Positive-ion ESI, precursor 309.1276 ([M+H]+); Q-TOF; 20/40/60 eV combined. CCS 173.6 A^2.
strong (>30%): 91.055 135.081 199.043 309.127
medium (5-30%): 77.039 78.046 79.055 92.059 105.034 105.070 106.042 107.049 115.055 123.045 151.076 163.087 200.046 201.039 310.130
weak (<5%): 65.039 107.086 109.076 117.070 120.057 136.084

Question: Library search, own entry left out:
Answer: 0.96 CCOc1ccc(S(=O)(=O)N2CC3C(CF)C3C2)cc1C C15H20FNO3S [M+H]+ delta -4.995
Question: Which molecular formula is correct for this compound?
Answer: C15H20N2O3S
Question: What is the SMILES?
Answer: CCOc1ccc(S(=O)(=O)n2cc(C)nc2CC)cc1C
Question: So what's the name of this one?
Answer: 1-(4-ethoxy-3-methylbenzenesulfonyl)-2-ethyl-4-methyl-1H-imidazole
